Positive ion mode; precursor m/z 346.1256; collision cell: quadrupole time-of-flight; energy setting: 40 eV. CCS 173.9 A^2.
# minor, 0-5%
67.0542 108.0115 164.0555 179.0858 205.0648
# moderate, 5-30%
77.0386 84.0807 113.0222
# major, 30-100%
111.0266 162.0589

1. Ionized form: [M+H]+
2. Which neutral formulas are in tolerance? C14H23N3O3S2 (+0.7 ppm), C17H19F4NS (+2.6 ppm), C9H21FN5O6P (-8.8 ppm); 68 CHNOPSFCl formulas within 10 ppm
3. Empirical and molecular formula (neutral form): C14H23N3O3S2
4. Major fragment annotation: 162.0589 C6H12NO2S+, 111.0266 C6H7S+, 84.0807 C5H10N+
5. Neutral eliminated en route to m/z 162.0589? C8H12N2OS
6. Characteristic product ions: 84.0807 = tetrahydropyridinium (piperidine type)
7. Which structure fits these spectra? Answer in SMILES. CC(c1cccs1)N(C)C(=O)NC1CCCN(S(C)(=O)=O)C1
